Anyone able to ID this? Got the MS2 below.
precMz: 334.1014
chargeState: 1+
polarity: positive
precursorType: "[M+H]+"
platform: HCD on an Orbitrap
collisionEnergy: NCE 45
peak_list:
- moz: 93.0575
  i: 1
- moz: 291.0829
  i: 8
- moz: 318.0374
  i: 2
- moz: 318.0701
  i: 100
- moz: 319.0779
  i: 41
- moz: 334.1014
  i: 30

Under [M+H]+, neutral M equals 334.1014 - 1.0073 = 333.0941 Da.
Mass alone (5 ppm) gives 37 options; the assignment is C19H15N3OS, error +1.6 ppm, RDBE 14.
Interpreting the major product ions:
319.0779 C18H13N3OS+, loss of a methyl radical (CH3)
318.0701 C18H12N3OS+, loss of CH4
Everything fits COc1ccccc1-c1ccc(C#N)c(SCc2ccncc2)n1, a C19H15N3OS molecule.
